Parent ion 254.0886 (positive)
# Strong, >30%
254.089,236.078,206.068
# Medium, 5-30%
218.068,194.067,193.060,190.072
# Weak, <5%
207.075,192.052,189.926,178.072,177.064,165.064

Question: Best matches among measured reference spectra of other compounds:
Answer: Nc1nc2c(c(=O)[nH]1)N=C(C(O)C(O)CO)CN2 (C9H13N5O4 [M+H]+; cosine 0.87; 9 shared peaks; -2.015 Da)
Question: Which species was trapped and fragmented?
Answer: [M+H]+
Question: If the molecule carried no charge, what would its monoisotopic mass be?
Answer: 253.0811
Question: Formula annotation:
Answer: C9H11N5O4
Question: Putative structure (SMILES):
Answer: C(O)(CO)C(O)c1cnc2[nH]c(N)nc(=O)c2n1
Question: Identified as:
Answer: neopterin
Question: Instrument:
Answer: Orbitrap ID-X
Question: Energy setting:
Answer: NCE 20
